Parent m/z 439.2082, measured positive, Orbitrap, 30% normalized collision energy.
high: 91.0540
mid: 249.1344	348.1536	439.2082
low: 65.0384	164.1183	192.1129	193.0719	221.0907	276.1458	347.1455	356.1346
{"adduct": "[M+H]+", "formula": "C22H26N6O4", "fragments": "348.1536 C15H20N6O4+; 347.1455 C15H19N6O4+; 91.0540 C7H7+", "smiles": "Cn1c(=O)c2c(nc3n2CC(C(C)(C)C)=NN3CC(=O)OCc2ccccc2)n(C)c1=O"}
